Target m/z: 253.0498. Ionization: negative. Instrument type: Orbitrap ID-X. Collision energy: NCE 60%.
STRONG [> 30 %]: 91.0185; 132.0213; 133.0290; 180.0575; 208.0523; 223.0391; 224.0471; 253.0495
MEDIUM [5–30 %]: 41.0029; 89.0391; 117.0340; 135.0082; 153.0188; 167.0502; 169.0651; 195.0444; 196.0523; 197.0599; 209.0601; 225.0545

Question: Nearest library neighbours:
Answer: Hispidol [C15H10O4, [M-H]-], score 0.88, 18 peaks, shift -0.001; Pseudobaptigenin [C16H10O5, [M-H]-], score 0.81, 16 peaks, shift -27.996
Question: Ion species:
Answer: [M-H]-
Question: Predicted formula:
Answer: C15H10O4
Question: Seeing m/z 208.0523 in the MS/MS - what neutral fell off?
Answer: CHO2
Question: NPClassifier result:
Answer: Shikimates and Phenylpropanoids > Isoflavonoids > Isoflavones
Question: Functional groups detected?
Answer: phenol; benzene ring
Question: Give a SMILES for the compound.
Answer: c1cc(O)ccc1-c1coc2cc(O)ccc2c1=O
Question: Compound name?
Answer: daidzein
Question: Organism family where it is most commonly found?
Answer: Fabaceae
